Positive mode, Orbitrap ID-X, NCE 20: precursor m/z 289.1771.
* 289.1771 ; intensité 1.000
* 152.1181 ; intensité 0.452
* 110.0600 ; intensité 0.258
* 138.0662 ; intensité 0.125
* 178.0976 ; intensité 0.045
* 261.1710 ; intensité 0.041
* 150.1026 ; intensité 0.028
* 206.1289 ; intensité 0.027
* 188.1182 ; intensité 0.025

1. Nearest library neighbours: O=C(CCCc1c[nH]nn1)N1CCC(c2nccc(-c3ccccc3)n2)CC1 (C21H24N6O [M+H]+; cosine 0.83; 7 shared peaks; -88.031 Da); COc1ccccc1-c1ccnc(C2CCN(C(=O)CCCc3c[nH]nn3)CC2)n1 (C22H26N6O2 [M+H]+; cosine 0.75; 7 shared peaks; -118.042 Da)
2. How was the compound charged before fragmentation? [M+H]+
3. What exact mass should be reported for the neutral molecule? 288.1699
4. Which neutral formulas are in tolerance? C14H20N6O (-0.1 ppm), C14H28N2S2 (+1.5 ppm), C9H20F4N6 (+4.4 ppm), C13H24N2O5 (+4.5 ppm); 8 CHNOPSFCl formulas within 5 ppm
5. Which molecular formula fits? C14H20N6O
6. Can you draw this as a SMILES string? CCn1cc(CC(=O)N2CCCC(c3ncc[nH]3)C2)nn1
